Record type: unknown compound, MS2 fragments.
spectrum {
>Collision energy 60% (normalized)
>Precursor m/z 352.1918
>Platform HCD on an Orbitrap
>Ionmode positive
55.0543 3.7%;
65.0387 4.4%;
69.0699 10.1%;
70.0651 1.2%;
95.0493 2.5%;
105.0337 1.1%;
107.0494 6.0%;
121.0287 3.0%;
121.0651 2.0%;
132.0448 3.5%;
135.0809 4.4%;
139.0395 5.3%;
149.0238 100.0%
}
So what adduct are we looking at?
[M+H]+
Determine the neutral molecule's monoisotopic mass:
351.1834
State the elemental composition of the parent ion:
C22H26NO3+
Which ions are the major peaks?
149.0238 C8H5O3+; 132.0448 C8H6NO+; 107.0494 C7H7O+; 69.0699 C5H9+; 55.0543 C4H7+
Assignment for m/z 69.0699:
C5H9+
Neutral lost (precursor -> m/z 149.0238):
C14H21N
Q: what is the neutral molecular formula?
C22H25NO3
Rings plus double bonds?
11
What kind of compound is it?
Benzenoids > Tetralins
Anyone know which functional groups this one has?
carboxylic acid, amide, benzene ring
Putative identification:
Tamibarotene
Structure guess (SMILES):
CC1(C)CCC(C)(C)c2cc(NC(=O)c3ccc(C(=O)O)cc3)ccc21
